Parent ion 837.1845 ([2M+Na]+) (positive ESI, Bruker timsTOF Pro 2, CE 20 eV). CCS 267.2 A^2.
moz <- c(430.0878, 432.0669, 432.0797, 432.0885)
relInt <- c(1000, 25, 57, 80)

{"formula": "C18H21N3O4S2"}
